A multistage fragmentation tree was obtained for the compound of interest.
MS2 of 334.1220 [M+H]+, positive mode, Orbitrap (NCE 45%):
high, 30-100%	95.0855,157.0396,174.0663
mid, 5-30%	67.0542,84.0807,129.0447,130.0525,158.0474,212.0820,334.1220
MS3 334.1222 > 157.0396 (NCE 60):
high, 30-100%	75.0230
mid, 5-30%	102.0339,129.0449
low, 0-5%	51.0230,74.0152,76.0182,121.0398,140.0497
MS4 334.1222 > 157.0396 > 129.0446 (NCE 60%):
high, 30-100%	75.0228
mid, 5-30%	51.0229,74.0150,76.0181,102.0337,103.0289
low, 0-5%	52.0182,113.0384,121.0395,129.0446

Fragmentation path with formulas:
C16H20N3O3S+ -(C7H15NO2S)-> C9H5N2O+ -(CO)-> C8H5N2+
Question: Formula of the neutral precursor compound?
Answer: C16H19N3O3S
Question: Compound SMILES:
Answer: CC1(C)CC(NC(=O)c2ccnc3ccncc23)CCS1(=O)=O
